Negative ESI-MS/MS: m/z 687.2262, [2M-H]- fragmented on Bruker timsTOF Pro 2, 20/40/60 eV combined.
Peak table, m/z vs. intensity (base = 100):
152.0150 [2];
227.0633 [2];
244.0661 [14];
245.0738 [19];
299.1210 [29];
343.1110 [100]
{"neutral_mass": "344.1172", "precursor_ion": "C36H33F2N4O8-", "formula": "C18H17FN2O4", "rdbe": "11", "groups": "carboxylic acid; amide; benzene ring; pyridine; aryl fluoride", "smiles": "Cc1ncc(C(=O)O)cc1C(=O)Nc1cc(F)ccc1OCC1CC1"}
